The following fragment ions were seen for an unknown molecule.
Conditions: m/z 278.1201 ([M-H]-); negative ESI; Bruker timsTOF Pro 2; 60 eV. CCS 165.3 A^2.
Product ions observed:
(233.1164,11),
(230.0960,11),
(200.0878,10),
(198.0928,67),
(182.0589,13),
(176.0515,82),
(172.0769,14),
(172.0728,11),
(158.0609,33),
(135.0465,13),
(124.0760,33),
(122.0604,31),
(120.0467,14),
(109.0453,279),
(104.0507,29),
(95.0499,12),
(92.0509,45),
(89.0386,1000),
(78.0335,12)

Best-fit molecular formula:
C15H18FNO3
2D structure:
Cc1cc(F)cc(C(=O)N2CCCC(C)C2C(=O)O)c1
